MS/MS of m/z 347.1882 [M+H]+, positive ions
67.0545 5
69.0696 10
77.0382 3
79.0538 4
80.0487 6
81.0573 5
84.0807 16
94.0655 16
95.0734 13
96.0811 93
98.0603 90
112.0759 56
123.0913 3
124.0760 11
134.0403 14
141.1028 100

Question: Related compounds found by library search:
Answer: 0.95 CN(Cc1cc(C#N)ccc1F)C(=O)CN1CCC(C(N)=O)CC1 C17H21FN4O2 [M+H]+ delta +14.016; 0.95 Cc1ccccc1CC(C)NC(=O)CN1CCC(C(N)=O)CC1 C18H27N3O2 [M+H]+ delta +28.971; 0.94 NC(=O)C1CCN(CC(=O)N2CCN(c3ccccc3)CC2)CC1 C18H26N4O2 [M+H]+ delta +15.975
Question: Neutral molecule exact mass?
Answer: 346.1805
Question: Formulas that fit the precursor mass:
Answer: C18H23FN4O2 (+1.2 ppm), C15H27ClF4N2 (+3.0 ppm), C18H32ClO2P (-5.5 ppm), C11H28FN4O5P (+8.1 ppm); 44 CHNOPSFCl formulas within 10 ppm
Question: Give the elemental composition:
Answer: C18H23FN4O2
Question: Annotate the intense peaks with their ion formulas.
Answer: 141.1028 C7H13N2O+; 98.0603 C5H8NO+; 96.0811 C6H10N+
Question: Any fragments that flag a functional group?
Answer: 84.0807 = tetrahydropyridinium (piperidine type)
Question: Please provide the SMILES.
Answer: CCN(Cc1ccc(C#N)cc1F)C(=O)CN1CCC(C(N)=O)CC1
Question: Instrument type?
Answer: Bruker timsTOF Pro 2
Question: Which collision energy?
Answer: 60 eV
Question: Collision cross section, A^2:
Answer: 189.2
